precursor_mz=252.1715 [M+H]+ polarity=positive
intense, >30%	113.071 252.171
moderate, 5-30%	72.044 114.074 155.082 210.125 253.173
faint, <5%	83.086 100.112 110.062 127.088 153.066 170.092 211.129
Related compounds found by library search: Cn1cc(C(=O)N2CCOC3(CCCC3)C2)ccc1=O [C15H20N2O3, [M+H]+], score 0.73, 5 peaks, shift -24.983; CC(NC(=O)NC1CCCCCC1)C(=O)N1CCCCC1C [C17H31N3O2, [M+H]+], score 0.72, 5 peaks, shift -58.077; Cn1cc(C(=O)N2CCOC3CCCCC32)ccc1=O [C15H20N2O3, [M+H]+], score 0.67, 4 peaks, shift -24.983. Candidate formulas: C10H22FN3O3 (-1.2 ppm), C11H26NO3P (-3.2 ppm), C13H21N3O2 (+3.4 ppm), C12H26ClNO2 (-3.9 ppm), C8H22ClN7 (+6.8 ppm). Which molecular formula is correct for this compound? C13H21N3O2. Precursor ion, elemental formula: C13H22N3O2+. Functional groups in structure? urea. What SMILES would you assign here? C=CCC(CC)NC(=O)Nc1c(CC)noc1C. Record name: 1-(3-ethyl-5-methyl-1,2-oxazol-4-yl)-3-(hex-5-en-3-yl)urea. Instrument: Bruker timsTOF Pro 2. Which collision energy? 20 eV. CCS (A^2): 157.8.
